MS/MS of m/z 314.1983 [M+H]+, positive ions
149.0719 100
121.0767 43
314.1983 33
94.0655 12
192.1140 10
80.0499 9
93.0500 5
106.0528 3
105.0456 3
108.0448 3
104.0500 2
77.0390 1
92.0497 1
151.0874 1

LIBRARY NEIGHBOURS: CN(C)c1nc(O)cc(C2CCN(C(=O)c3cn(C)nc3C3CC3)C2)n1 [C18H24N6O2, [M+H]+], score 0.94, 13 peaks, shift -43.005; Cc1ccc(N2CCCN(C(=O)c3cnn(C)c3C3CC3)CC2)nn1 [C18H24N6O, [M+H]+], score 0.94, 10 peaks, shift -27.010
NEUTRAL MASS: 313.1903
CANDIDATE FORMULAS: C9H25ClFN9 (+1.5 ppm), C17H23N5O (+2.4 ppm), C15H28N3O2P (-2.8 ppm), C14H29F2NO2S (+7.4 ppm), C14H27N5OS (-8.3 ppm); 16 CHNOPSFCl formulas within 10 ppm
FORMULA: C17H23N5O
FRAGMENTS: 192.1140 C10H14N3O+; 149.0719 C8H9N2O+; 121.0767 C7H9N2+; 94.0655 C6H8N+; 80.0499 C5H6N+
SMILES: Cn1cc(C(=O)N2CCC(Cc3ncc[nH]3)CC2)c(C2CC2)n1
INSTRUMENT: Bruker timsTOF Pro 2
COLLISION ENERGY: 20/40/60 eV combined
CCS: 176.7
